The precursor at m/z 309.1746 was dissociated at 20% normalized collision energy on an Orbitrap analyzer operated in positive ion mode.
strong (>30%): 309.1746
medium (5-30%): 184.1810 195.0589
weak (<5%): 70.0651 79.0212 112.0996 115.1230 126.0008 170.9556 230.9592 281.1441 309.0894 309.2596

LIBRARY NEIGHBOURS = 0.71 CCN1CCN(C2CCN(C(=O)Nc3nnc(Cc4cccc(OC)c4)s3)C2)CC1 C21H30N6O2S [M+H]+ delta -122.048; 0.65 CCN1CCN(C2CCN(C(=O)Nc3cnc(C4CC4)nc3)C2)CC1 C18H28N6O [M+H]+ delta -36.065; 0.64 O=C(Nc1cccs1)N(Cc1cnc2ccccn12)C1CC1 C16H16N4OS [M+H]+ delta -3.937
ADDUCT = [M+H]+
NEUTRAL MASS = 308.1671
FORMULA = C15H24N4OS
SMILES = CCN1CCN(C2CCN(C(=O)Cc3cncs3)C2)CC1
